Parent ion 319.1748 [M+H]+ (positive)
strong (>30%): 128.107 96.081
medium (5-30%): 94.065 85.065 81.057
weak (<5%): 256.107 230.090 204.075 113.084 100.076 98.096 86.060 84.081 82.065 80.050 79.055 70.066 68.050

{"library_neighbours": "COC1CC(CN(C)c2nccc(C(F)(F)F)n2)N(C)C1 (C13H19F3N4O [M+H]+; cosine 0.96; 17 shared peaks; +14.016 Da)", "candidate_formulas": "C10H23N8O2P (-2.0 ppm), C14H21F3N4O (+2.4 ppm), C16H27FO3S (+3.2 ppm), C8H24ClFN8O2 (-6.1 ppm), C7H18F4N10 (+7.3 ppm); 26 CHNOPSFCl formulas within 10 ppm", "formula": "C14H21F3N4O", "fragments": "128.107 C7H14NO+, 96.081 C6H10N+, 94.065 C6H8N+", "smiles": "COC1CC(CN(C)c2nc(C)cc(C(F)(F)F)n2)N(C)C1", "instrument": "Bruker timsTOF Pro 2", "collision_energy": "40 eV", "ccs": "161.6"}
